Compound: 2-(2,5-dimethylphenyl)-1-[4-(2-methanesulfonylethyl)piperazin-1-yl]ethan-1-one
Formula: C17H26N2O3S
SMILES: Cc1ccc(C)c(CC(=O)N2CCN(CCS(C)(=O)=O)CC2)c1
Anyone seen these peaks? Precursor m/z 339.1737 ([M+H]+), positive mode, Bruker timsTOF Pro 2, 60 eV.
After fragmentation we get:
# high
91.0556 [C7H7+] / 119.0864 [C9H11+]
# mid
85.0776 [C4H9N2+] / 99.0925 [C5H11N2+] / 103.0554 [C8H7+] / 104.0623 [C8H8+] / 117.0709 [C9H9+]
CCS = 181.4
